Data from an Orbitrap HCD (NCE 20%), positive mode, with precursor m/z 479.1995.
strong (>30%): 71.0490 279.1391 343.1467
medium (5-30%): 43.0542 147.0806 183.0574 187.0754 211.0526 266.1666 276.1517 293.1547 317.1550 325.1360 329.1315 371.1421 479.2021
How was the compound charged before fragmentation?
[M+H]+
Q: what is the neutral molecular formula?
C26H32ClFO5
Fragment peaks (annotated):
343.1467 C18H25ClFO3+, 279.1391 C16H20FO3+, 71.0490 C4H7O+
What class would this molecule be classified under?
Pregnane steroids
Substance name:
clobetasone butyrate
Identify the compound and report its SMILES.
CCCC(=O)OC1(C(=O)CCl)C(C)CC2C3CCC4=CC(=O)C=CC4(C)C3(F)C(=O)CC21C
